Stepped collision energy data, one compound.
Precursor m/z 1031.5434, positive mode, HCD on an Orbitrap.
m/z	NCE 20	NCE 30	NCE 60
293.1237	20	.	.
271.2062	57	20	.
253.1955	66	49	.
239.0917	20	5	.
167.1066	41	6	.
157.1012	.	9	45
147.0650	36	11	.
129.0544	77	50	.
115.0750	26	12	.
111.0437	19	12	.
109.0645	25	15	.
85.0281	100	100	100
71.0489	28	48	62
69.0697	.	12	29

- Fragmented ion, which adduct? [M+H-H2O]+
- Exercise: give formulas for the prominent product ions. 293.1237 C12H21O8+; 239.0917 C12H15O5+; 147.0650 C6H11O4+; 129.0544 C6H9O3+; 111.0437 C6H7O2+; 85.0281 C4H5O2+; 71.0489 C4H7O+; 69.0697 C5H9+
- Proposed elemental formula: C51H84O22
- From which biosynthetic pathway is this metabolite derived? Terpenoids / Steroids / Furostane steroids
- So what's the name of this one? Protodioscin
- Report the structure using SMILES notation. CC(CCC1(O)OC2CC3C4CC=C5CC(OC6OC(CO)C(OC7OC(C)C(O)C(O)C7O)C(O)C6OC6OC(C)C(O)C(O)C6O)CCC5(C)C4CCC3(C)C2C1C)COC1OC(CO)C(O)C(O)C1O
- Natural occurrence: Tribulus terrestris, Trigonella foenum-graecum, Asparagus officinalis, Dioscorea collettii and 20 more
